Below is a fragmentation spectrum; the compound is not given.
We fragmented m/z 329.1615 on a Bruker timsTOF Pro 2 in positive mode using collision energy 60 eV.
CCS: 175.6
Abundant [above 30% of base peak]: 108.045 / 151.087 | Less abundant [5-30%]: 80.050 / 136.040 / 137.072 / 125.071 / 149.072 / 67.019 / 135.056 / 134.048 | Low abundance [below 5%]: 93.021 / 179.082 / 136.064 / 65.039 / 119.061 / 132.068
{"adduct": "[M+H]+", "formula": "C17H20N4O3", "smiles": "COc1ccnc(N2CCN(C(=O)c3cc(C)nc(O)c3)CC2)c1", "name": "4-[4-(4-methoxypyridin-2-yl)piperazine-1-carbonyl]-6-methylpyridin-2-ol"}
